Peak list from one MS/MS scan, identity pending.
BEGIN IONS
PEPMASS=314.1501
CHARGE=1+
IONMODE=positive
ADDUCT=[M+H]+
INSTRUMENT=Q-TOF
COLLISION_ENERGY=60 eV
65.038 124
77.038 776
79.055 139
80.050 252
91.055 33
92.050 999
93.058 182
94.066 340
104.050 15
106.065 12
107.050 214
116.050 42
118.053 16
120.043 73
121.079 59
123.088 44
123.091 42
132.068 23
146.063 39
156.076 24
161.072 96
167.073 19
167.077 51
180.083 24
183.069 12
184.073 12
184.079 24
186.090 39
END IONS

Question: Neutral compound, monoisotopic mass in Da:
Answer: 313.1426
Question: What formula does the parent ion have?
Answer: C17H20N3O3+
Question: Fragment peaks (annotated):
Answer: 107.050 C7H7O+; 94.066 C6H8N+; 92.050 C6H6N+; 80.050 C5H6N+; 77.038 C6H5+
Question: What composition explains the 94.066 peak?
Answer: C6H8N+
Question: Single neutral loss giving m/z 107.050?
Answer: C10H13N3O2
Question: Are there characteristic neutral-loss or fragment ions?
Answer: 77.038 = phenyl
Question: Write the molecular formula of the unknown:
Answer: C17H19N3O3
Question: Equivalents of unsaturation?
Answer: 10
Question: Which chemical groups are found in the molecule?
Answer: amide; benzene ring; pyridine
Question: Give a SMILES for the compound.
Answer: CN(Cc1cccnc1)C(=O)CNC(=O)COc1ccccc1
Question: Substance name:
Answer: N-({methyl[(pyridin-3-yl)methyl]carbamoyl}methyl)-2-phenoxyacetamide
